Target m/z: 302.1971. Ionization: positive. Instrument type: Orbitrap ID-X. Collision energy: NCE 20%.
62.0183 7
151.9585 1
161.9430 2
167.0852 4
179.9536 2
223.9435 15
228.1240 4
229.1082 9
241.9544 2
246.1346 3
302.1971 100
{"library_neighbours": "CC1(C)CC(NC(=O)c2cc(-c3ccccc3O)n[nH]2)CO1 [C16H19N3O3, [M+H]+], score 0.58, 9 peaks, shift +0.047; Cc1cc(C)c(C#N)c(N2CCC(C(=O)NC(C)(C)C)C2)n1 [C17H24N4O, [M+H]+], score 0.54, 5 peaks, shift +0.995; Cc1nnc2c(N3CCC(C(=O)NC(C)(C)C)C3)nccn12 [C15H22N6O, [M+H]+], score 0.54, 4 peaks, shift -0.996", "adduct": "[M+H]+", "formula": "C16H23N5O", "fragments": "229.1082 C12H13N4O+; 228.1240 C12H14N5+", "groups": "amide; pyridine; pyrrolidine; imidazole", "smiles": "Cn1c(N2CCC(C(=O)NC(C)(C)C)C2)nc2cccnc21", "name": "N-tert-butyl-1-{3-methyl-3H-imidazo[4,5-b]pyridin-2-yl}pyrrolidine-3-carboxamide"}
